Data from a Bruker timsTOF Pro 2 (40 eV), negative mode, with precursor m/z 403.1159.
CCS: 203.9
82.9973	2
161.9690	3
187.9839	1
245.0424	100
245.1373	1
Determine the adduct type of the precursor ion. [M-H]-. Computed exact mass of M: 404.1228. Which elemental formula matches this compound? C20H24N2O3S2. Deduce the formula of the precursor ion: C20H23N2O3S2-. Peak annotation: 245.0424 C9H13N2O2S2-. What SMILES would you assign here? O=C(Cc1ccc2c(c1)CCC2)N1CCC(NS(=O)(=O)c2cccs2)CC1. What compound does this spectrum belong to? N-{1-[2-(2,3-dihydro-1H-inden-5-yl)acetyl]piperidin-4-yl}thiophene-2-sulfonamide.
